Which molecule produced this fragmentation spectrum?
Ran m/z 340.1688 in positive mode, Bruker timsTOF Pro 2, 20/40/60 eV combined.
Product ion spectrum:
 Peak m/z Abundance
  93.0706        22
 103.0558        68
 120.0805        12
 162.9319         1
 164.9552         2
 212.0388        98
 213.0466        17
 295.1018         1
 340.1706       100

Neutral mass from [M+H]+: 340.1688 - 1.0073 = 339.1615 Da.
Taking C16H25N3O3S from the 42 candidates at 10 ppm (-0.4 ppm error, RDBE 6).
How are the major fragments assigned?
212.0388 C9H10NO3S+, loss of C7H16N2
120.0805 C8H10N+, loss of C8H16N2O3S
103.0558 C8H7+, loss of C8H19N3O3S
93.0706 C7H9+, loss of C9H17N3O3S
The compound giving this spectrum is 3,4-dimethyl-5-(2,4,5-trimethylpiperazine-1-carbonyl)benzene-1-sulfonamide, C16H25N3O3S, SMILES Cc1cc(S(N)(=O)=O)cc(C(=O)N2CC(C)N(C)CC2C)c1C.
